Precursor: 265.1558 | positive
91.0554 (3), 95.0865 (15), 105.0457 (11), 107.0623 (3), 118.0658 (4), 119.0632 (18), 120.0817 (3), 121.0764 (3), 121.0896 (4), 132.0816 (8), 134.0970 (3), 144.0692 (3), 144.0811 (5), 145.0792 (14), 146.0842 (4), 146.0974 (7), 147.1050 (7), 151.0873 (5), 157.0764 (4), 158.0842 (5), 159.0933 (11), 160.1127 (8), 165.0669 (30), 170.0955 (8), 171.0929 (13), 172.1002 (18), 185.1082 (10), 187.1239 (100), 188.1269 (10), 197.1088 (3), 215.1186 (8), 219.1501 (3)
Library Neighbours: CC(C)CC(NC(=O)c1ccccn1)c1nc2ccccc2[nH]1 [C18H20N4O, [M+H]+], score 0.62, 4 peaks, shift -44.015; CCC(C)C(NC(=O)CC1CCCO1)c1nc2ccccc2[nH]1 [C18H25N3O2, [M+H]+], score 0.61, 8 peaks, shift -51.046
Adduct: [M+H]+
Neutral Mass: 264.1474
Formula: C14H20N2O3
Fragments: 187.1239 C12H15N2+, 172.1002 C11H12N2+, 171.0929 C11H11N2+, 165.0669 C8H9N2O2+, 95.0865 C7H11+
Groups: carboxylic acid; methoxy; pyridine
Smiles: COC1(C)CCCN(c2cccc(C(=O)O)n2)CC1
Instrument: Bruker timsTOF Pro 2
Collision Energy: 40 eV
